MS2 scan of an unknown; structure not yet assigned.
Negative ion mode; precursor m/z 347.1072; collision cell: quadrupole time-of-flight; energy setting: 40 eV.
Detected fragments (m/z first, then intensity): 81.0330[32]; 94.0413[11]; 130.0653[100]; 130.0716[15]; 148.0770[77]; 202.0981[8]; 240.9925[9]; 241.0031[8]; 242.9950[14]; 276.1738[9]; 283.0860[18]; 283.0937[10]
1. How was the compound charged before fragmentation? [M+HCOO]-
2. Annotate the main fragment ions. 148.0770 C9H10NO-, 130.0653 C9H8N-
3. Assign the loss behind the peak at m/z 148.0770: C8H9NO3S
4. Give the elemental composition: C16H18N2O2S
5. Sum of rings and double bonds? 9
6. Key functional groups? alcohol, urea, benzene ring, thiophene
7. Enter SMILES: CC(NC(=O)NC1c2ccccc2CC1O)c1cccs1
